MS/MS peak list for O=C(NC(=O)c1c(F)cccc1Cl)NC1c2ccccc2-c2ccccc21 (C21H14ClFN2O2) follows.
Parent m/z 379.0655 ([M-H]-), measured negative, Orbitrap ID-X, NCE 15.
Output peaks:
41.998	907	CNO-
180.081	268	C13H10N-
206.060	999
316.051	733
359.057	907
379.064	640	C21H13ClFN2O2-
